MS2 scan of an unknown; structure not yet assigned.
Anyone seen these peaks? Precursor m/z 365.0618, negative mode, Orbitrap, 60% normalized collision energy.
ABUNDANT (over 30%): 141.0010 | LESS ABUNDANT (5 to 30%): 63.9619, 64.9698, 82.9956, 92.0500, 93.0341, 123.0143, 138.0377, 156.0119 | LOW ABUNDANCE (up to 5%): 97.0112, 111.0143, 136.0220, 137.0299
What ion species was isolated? [M-H]-
Neutral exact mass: 366.0708
Any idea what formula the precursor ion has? C16H17N2O4S2-
Annotated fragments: 156.0119 C6H6NO2S-, 141.0010 C6H5O2S-, 138.0377 C7H8NS-, 82.9956 C4H3S-, 63.9619 O2S-
The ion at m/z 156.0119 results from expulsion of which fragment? C10H11NO2S
Assigned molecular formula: C16H18N2O4S2
DBE: 9
Any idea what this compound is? 3-{[4-(benzenesulfonyl)piperazin-1-yl]methyl}thiophene-2-carboxylic acid
Give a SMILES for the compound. c1(S(=O)(=O)N2CCN(Cc3ccsc3C(=O)O)CC2)ccccc1
